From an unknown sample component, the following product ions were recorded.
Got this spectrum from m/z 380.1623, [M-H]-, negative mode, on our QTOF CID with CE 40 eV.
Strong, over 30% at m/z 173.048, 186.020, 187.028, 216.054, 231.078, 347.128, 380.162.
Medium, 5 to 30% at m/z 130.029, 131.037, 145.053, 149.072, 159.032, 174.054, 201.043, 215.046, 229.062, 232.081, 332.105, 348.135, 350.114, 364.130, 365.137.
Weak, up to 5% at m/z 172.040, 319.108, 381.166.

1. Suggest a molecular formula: C21H23N3O4
2. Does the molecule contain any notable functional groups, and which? amide; methoxy; benzene ring; pyridine
3. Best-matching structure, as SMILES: COc1ccc2c(O)c(C(=O)N(C)Cc3ncc(C)c(OC)c3C)cnc2c1
4. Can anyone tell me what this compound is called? 4-hydroxy-7-methoxy-N-[(4-methoxy-3,5-dimethylpyridin-2-yl)methyl]-N-methylquinoline-3-carboxamide
